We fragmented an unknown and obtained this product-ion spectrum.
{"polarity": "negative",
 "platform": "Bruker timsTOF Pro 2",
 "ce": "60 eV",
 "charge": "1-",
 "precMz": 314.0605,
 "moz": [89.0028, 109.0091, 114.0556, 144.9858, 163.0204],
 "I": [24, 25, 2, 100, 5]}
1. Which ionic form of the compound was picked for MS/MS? [M-H]-
2. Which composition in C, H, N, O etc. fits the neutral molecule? C14H15ClFNO4
3. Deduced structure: CC(Oc1ccc(F)cc1Cl)C(=O)N1CCCC1C(=O)O
